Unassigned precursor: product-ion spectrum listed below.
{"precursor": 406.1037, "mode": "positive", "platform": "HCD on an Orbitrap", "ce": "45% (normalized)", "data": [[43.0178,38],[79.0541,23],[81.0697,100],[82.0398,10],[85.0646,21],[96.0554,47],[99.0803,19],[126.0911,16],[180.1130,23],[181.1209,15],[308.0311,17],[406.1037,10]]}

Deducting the [M+H]+ adduct from the precursor gives 406.1037 - 1.0073 = 405.0964 Da.
95 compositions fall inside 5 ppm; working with C16H18F3N3O4S (-1.5 ppm; RDBE 8).
MS2 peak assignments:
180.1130 C9H14N3O+, loss of C7H5F3O3S
96.0554 C4H6N3+, loss of C12H13F3O4S
81.0697 C6H9+, loss of C10H10F3N3O4S
79.0541 C6H7+, loss of C10H12F3N3O4S
43.0178 C2H3O+, loss of C14H16F3N3O3S
Proposed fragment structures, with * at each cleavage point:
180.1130 *Nc1cnn(CC2CCCCO2)c1
96.0554 *Cn1cc(N*)cn1
79.0541 *c1ccc(*)cc1
Verdict: O=S(=O)(Nc1cnn(CC2CCCCO2)c1)c1ccc(OC(F)(F)F)cc1 (formula C16H18F3N3O4S).
